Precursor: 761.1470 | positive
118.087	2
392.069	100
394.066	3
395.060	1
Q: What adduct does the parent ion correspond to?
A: [2M+Na]+
Q: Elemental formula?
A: C18H15N3O4S
Q: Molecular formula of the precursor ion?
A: C36H30N6NaO8S2+
Q: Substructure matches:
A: ester, benzene ring, thiophene, pyrimidine
Q: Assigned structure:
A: CCOC(=O)c1sc2ncn(Cc3nc4ccccc4o3)c(=O)c2c1C
Q: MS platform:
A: Bruker timsTOF Pro 2
Q: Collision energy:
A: 60 eV
Q: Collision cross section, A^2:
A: 253.9
